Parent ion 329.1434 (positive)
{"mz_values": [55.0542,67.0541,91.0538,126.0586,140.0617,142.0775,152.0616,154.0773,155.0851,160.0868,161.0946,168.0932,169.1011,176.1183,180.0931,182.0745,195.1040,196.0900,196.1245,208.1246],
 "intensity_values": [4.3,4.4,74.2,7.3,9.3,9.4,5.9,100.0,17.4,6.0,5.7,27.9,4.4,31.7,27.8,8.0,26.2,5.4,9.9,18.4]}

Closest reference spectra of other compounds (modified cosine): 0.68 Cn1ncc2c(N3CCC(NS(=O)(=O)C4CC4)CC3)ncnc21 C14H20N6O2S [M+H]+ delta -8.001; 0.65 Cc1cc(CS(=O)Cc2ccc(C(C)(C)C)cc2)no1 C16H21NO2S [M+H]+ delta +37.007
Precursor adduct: [M+H]+
Molecular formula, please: C14H21FN4O2S
What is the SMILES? CCc1ncnc(N2CCC(NS(=O)(=O)C3CC3)CC2)c1F
Annotated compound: N-[1-(6-ethyl-5-fluoropyrimidin-4-yl)piperidin-4-yl]cyclopropanesulfonamide
Instrument: Orbitrap ID-X
CE: NCE 60
